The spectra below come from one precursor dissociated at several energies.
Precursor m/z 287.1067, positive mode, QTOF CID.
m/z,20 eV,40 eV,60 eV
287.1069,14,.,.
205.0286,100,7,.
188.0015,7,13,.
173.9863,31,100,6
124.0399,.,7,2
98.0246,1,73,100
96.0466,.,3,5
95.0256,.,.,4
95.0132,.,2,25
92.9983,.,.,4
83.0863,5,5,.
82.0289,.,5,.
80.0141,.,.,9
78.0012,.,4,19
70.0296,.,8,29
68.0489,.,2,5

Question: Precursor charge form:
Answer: [M+H]+
Question: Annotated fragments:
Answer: 205.0286 C6H9N2O4S+, 188.0015 C6H6NO4S+, 173.9863 C5H4NO4S+, 95.0132 C5H3O2+, 78.0012 CH4NOS+
Question: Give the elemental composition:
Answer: C12H18N2O4S
Question: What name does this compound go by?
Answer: N-[(1-methylcyclobutyl)methyl]-5-(methylsulfamoyl)furan-2-carboxamide
Question: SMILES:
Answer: CNS(=O)(=O)c1ccc(C(=O)NCC2(C)CCC2)o1
